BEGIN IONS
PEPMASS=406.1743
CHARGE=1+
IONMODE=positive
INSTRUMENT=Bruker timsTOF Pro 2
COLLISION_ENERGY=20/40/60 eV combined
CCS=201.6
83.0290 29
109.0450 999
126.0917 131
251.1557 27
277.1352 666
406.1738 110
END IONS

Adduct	[M+H]+
Neutral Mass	405.1664
Formula	C21H22F3N3O2
Smiles	O=C(CC1CCCN(C(=O)Nc2ccc(F)c(F)c2)C1)NCc1ccc(F)cc1
